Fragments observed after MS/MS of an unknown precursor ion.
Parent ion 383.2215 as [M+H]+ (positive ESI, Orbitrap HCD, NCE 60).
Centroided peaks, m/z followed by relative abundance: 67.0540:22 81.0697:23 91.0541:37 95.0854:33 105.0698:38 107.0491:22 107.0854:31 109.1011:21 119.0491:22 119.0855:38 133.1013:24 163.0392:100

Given [M+H]+, one obtains M = 383.2215 - 1.0073 = 382.2142 Da.
Only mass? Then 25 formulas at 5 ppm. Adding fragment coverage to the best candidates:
C22H32F2OS +0.1 ppm, 100%
C24H30O4 -0.5 ppm, 100%
C19H31ClN4O2 +1.8 ppm, 100%
C18H31N4O3P +2.2 ppm, 100%
C21H31FO5 -3.5 ppm, 100%
Candidate C24H30O4 preferred (-0.5 ppm, RDBE 10); candidates such as C21H31FO5 achieve the same coverage only with more heteroatom kinds.
Can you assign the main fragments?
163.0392 C9H7O3+, loss of C15H24O
119.0855 C9H11+, loss of C15H20O4
105.0698 C8H9+, loss of C16H22O4
95.0854 C7H11+, loss of C17H20O4
91.0541 C7H7+, loss of C17H24O4
Compound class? Phenylpropanoids and polyketides > Coumarins and derivatives
Usual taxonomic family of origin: Apiaceae
Identified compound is Gummosin; C24H30O4; C=C1CCC2C(C)(C)C(O)CCC2(C)C1COc1ccc2ccc(=O)oc2c1
Remember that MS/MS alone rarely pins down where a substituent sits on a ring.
